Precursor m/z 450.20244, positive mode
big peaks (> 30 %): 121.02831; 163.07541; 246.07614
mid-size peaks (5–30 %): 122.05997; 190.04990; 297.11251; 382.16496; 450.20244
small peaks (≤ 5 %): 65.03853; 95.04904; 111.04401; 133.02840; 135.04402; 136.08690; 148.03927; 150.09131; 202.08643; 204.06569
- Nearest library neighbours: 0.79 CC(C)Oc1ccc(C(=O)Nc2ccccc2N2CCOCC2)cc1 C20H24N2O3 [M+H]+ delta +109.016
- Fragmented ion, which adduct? [M+H]+
- Elemental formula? C25H27N3O5
- Formula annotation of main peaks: 382.16496 C22H24NO5+; 297.11251 C18H17O4+; 246.07614 C13H12NO4+; 190.04990 C10H8NO3+; 163.07541 C10H11O2+; 148.03927 C8H6NO2+; 122.05997 C7H8NO+; 121.02831 C7H5O2+
- Going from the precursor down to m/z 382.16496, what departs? C3H4N2
- Structure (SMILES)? CCCOc1ccc(C(O)=C2C(=O)C(=O)N(CCCn3ccnc3)C2c2ccc(C)o2)cc1
- Instrument: Orbitrap ID-X
- CE: stepped or merged NCE 20/30/60
